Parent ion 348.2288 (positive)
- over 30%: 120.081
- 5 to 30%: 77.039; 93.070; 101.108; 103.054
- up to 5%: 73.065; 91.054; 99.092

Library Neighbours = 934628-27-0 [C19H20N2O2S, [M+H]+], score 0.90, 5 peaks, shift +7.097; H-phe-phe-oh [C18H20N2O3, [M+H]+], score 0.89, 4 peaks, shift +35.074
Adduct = [M+H]+
Formula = C19H29N3O3
Fragments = 120.081 C8H10N+, 103.054 C8H7+, 101.108 C5H13N2+
Rdbe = 7
Name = (2R)-2-hydroxy-3-methyl-N-[1-(4-methylpiperazin-1-yl)-1-oxo-3-phenylpropan-2-yl]butanamide
Smiles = OC(C(=O)NC(Cc1ccccc1)C(=O)N1CCN(C)CC1)C(C)C
Instrument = Bruker timsTOF Pro 2
Collision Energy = 60 eV
Ccs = 185.1
